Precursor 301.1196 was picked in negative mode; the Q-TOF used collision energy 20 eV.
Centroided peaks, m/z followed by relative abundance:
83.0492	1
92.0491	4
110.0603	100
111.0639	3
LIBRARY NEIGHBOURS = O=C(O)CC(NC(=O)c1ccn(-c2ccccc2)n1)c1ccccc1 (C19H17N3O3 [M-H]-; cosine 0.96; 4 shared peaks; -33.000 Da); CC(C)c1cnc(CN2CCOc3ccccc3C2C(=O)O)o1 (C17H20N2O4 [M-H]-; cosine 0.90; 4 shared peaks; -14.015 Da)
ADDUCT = [M-H]-
CANDIDATE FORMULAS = C16H18N2O4 (+0.7 ppm), C16H24ClFS (-0.8 ppm), C14H15FN6O (-7.5 ppm), C14H17F3N2O2 (+8.8 ppm), C11H24F2N2OS2 (-9.7 ppm); 41 CHNOPSFCl formulas within 10 ppm
FORMULA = C16H18N2O4
FRAGMENTS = 110.0603 C6H8NO-, 92.0491 C6H6N-
SMILES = Cc1nc(CN2CCOc3ccccc3C2C(=O)O)oc1C
